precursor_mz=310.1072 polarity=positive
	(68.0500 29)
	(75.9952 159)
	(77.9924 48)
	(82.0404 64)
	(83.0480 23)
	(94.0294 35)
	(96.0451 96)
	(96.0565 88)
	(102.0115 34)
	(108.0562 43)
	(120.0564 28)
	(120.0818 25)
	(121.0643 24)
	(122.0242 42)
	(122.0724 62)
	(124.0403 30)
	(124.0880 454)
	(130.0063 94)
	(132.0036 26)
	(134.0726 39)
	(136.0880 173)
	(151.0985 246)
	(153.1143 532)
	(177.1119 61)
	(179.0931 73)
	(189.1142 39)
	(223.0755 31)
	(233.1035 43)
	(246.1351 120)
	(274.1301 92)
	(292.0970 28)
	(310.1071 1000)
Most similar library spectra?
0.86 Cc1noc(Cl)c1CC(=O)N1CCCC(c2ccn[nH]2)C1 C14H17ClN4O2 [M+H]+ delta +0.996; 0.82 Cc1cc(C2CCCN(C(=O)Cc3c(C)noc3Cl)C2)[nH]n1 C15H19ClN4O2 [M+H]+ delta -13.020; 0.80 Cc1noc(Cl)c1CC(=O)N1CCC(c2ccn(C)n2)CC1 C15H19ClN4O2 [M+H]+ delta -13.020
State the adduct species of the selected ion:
[M+H]+
Molecular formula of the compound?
C13H16ClN5O2
Write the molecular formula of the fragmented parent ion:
C13H17ClN5O2+
Q: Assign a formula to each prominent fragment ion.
274.1301 C13H16N5O2+; 246.1351 C12H16N5O+; 153.1143 C7H13N4+; 151.0985 C7H11N4+; 130.0063 C5H5ClNO+; 124.0880 C6H10N3+; 96.0451 C5H6NO+; 75.9952 C2H3ClN+
Which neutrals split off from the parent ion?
ClH (hydrogen chloride) to 274.1301
Canonical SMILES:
Cc1noc(Cl)c1CC(=O)N1CCCC(c2nnc[nH]2)C1
Instrument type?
Bruker timsTOF Pro 2
Collision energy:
stepped 20/40/60 eV
Collision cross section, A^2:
165.0
